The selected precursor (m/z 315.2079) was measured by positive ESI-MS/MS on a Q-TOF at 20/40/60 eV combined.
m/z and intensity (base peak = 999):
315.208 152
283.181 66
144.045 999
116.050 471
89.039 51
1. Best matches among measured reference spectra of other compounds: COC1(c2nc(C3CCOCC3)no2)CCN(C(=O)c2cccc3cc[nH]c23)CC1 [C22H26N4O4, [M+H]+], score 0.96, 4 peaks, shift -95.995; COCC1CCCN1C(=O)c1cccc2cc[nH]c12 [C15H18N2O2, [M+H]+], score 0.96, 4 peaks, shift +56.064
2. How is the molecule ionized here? [M+H]+
3. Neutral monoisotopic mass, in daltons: 314.1994
4. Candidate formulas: C16H27FN2O3 (+0.2 ppm), C18H31ClO2 (-2.0 ppm), C19H26N2O2 (+3.8 ppm), C14H26F4N2O (+7.9 ppm); 19 CHNOPSFCl formulas within 10 ppm
5. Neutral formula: C19H26N2O2
6. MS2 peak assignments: 283.181 C18H23N2O+, 144.045 C9H6NO+, 116.050 C8H6N+
7. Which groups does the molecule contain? amide, methoxy, benzene ring, indole
8. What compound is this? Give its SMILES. COCCC1(CNC(=O)c2ccc3cc[nH]c3c2)CCCCC1
